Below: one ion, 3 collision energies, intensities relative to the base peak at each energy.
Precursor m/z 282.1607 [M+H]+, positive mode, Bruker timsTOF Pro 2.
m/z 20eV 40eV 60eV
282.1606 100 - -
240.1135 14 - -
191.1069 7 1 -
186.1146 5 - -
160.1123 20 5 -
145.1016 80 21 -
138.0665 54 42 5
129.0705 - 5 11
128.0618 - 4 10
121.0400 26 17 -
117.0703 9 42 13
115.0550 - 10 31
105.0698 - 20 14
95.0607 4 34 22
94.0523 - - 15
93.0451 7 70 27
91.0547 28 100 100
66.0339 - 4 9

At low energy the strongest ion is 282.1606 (C17H20N3O+), but at high energy 91.0547 (C7H7+) outgrows it.
Fragments	240.1135 C14H14N3O+, 160.1123 C11H14N+, 145.1016 C11H13+, 138.0665 C6H8N3O+, 129.0705 C10H9+, 121.0400 C6H5N2O+, 117.0703 C9H9+, 115.0550 C9H7+
Formula	C17H19N3O
Smiles	Cc1cnc(C(=O)NC(Cc2ccccc2)C2CC2)cn1
